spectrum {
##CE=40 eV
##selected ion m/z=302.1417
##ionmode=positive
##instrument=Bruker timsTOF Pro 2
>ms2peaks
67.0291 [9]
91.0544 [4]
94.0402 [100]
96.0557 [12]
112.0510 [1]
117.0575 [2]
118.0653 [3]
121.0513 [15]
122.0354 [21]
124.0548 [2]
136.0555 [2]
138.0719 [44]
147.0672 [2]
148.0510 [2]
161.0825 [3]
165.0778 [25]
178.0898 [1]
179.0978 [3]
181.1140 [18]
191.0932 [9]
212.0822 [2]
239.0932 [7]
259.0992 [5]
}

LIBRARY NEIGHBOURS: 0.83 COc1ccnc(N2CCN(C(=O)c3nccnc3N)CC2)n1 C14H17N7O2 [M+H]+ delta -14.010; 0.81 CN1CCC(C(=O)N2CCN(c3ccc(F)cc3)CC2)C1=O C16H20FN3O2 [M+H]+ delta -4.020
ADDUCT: [M+H]+
FORMULA: C15H16FN5O
PRECURSOR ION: C15H17FN5O+
FRAGMENTS: 191.0932 C9H11N4O+, 181.1140 C10H14FN2+, 165.0778 C7H9N4O+, 138.0719 C8H9FN+, 122.0354 C5H4N3O+, 121.0513 C5H5N4+, 96.0557 C4H6N3+, 94.0402 C4H4N3+
GROUPS: amide; aniline nitrogen; benzene ring; piperazine; aryl fluoride
SMILES: Nc1nccnc1C(=O)N1CCN(c2ccccc2F)CC1
